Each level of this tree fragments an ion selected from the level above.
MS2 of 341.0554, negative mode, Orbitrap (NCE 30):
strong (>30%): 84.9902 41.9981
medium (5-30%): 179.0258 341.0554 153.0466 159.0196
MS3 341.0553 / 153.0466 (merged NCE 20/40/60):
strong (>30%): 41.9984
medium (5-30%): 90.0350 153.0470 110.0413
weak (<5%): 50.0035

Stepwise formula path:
C15H9F4N2O3-, minus C8H3F3O2 gives C7H6FN2O-
How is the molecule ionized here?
[M-H]-
Give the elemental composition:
C15H10F4N2O3
Give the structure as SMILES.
NC(=O)c1cc(NC(=O)c2ccccc2OC(F)(F)F)ccc1F
